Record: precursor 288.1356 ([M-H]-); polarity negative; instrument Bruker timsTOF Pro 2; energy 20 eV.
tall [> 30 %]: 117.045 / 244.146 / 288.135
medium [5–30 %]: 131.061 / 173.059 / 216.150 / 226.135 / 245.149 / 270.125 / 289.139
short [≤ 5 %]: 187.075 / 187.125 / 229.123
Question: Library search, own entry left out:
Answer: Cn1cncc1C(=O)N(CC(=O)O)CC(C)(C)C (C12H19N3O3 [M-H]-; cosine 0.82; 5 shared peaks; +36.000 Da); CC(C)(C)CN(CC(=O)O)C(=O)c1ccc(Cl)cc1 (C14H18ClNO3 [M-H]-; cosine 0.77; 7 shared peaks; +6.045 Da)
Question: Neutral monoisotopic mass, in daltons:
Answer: 289.1426
Question: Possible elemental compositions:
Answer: C15H19N3O3 (+0.8 ppm), C12H20FN3O4 (-3.1 ppm), C14H24ClNO3 (-5.5 ppm), C13H16FN7 (-7.8 ppm); 19 CHNOPSFCl formulas within 10 ppm
Question: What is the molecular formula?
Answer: C15H19N3O3
Question: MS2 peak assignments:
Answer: 244.146 C14H18N3O-; 226.135 C14H16N3-; 117.045 C7H5N2-
Question: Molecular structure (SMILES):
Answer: CC(C)(C)CN(CC(=O)O)C(=O)c1cn2ccccc2n1
Question: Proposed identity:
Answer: 2-[N-(2,2-dimethylpropyl)-1-{imidazo[1,2-a]pyridin-2-yl}formamido]acetic acid
